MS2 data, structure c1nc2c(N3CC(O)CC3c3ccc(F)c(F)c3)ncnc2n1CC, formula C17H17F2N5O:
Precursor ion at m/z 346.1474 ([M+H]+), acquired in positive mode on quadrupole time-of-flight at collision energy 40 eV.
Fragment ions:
strong (>30%): 206.104 [C9H12N5O+] 201.102
medium (5-30%): 161.047 [C7H5N4O+] 178.073 [C7H8N5O+] 189.078 [C9H9N4O+] 136.063 164.094 172.062 [C8H6N5+]
